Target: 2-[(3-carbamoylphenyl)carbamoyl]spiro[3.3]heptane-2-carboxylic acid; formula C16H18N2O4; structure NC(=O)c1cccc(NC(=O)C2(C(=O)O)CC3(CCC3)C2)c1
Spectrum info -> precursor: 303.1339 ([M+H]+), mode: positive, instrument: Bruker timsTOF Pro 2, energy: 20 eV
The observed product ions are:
93.071 / 8 (C7H9+)
94.066 / 11 (C6H8N+)
95.086 / 3 (C7H11+)
120.045 / 3 (C7H6NO+)
121.066 / 6 (C8H9O+)
137.072 / 100 (C7H9N2O+)
200.035 / 69 (C11H6NO3+)
268.096 / 19 (C16H14NO3+)
286.108 / 5 (C16H16NO4+)
CCS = 177.0
